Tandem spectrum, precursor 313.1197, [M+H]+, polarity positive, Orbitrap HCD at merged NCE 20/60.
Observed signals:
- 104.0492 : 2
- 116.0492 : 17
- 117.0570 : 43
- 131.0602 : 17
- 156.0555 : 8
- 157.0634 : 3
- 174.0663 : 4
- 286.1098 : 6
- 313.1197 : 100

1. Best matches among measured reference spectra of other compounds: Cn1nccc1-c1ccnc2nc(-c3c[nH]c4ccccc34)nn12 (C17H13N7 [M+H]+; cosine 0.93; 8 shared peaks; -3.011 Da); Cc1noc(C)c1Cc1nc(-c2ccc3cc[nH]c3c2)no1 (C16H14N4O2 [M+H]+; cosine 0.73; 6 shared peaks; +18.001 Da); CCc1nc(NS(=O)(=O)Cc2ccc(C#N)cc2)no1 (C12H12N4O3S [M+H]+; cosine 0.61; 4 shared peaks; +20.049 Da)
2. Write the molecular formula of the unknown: C18H12N6
3. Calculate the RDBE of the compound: 16
4. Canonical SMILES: c1cccc2c(-c3nc4nccc(-c5cccnc5)n4n3)c[nH]c12
